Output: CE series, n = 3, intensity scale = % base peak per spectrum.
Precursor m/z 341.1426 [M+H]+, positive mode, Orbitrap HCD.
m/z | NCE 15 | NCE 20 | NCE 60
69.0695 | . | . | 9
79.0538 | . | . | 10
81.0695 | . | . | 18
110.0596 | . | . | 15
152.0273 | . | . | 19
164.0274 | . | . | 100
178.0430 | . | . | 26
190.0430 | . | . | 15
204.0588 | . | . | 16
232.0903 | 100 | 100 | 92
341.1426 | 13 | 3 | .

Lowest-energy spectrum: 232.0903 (C12H14N3S+) on top. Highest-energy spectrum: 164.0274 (C7H6N3S+) on top.
FORMULA: C18H20N4OS
SMILES: Cc1cnccc1OCC1CCN(c2nc3cnccc3s2)CC1
